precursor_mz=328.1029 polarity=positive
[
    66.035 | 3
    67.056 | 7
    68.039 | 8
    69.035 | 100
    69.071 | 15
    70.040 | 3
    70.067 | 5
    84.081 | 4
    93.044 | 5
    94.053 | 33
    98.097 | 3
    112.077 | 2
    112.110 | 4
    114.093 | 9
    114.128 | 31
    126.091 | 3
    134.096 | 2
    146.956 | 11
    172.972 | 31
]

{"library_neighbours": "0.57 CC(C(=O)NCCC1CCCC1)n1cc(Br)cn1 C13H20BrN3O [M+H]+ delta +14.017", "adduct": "[M+H]+", "formula": "C14H22BrN3O", "smiles": "C(=O)(CC(C)n1cc(Br)cn1)N(CC)CCC1CC1", "instrument": "Bruker timsTOF Pro 2", "collision_energy": "60 eV", "ccs": "171.1"}
